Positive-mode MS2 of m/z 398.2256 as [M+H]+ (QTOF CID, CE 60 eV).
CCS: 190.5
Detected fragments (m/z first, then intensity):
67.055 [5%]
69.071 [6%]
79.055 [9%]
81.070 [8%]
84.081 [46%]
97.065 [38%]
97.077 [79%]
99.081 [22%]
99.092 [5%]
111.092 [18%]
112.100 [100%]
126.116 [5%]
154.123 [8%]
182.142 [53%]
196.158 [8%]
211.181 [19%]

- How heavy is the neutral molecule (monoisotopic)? 397.2177
- Precursor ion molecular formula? C20H30F2N3O3+
- Main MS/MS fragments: 182.142 C10H18N2O+; 112.100 C6H12N2+; 97.077 C5H9N2+
- What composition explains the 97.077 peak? C5H9N2+
- Assign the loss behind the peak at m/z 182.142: C10H12F2NO2
- Candidate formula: C20H29F2N3O3
- Rings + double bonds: 7
- Can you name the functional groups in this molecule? amide; tertiary amine; benzene ring; piperazine
- Structure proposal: CC(C(=O)Nc1ccccc1OC(F)F)N1CCN(CC2CCOCC2)CC1
